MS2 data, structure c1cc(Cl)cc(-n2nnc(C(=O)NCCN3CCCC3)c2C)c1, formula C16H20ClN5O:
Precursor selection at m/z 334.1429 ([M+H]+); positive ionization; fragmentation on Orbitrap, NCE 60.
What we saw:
(164.026, 100), (192.021, 76), (98.096, 29) C6H12N+, (56.049, 14) C3H6N+, (84.081, 10) C5H10N+, (128.049, 10), (72.044, 10) C3H6NO+, (129.010, 8),
(44.050, 6) C2H6N+, (139.006, 6), (152.026, 6), (55.054, 5) C4H7+, (129.057, 4), (72.081, 3) C4H10N+, (99.055, 3) C4H7N2O+, (146.060, 3),
(70.065, 3) C4H8N+, (131.073, 3), (130.065, 2), (69.070, 2) C5H9+
